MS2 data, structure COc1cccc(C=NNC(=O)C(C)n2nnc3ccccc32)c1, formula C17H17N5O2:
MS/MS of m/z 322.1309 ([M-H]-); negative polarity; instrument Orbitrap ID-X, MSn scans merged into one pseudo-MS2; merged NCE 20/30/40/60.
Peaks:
- <5%: 146.0723
- 5-30%: 50.0035,90.0350,322.1312
- >30%: 118.0412
